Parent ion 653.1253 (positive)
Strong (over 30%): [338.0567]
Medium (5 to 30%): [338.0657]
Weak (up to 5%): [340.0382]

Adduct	[2M+Na]+
Formula	C15H13N3O3S
Precursor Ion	C30H26N6NaO6S2+
Fragments	338.0567 C15H13N3NaO3S+
Instrument	Bruker timsTOF Pro 2
Collision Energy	20/40/60 eV combined
Ccs	255.1
